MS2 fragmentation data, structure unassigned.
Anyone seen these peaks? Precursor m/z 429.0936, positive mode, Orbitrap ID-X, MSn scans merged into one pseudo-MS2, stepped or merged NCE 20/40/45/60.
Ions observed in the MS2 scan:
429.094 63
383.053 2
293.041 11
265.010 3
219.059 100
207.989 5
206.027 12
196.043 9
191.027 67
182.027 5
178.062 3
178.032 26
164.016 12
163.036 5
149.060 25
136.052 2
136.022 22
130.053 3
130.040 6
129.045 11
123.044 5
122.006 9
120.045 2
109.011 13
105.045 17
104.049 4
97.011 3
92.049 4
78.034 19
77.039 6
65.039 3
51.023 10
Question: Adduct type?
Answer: [M+H]+
Question: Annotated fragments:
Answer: 293.041 C13H13N2O2S2+; 265.010 C11H9N2O2S2+; 219.059 C11H11N2OS+; 207.989 C9H6NOS2+; 191.027 C9H7N2OS+; 149.060 C9H9O2+; 123.044 C7H7O2+; 77.039 C6H5+
Question: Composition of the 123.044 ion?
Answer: C7H7O2+
Question: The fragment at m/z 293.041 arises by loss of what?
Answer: C8H8O2
Question: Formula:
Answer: C21H20N2O4S2
Question: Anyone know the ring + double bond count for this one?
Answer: 13
Question: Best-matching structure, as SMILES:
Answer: CCn1c(SCC(=O)c2ccc3c(c2)OCCO3)nc2sc3c(c2c1=O)CCC3
